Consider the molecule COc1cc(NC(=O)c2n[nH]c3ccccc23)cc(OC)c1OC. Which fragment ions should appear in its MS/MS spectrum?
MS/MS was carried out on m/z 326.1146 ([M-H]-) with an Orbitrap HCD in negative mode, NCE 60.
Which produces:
ProductMz: 109.0163; 117.0452; 124.0397; 137.0111; 152.0344; 225.0532; 236.0454; 237.0528; 252.0769; 253.0604; 264.0404; 296.0666
int: 3; 15; 3; 6; 100; 2; 2; 2; 4; 2; 5; 8
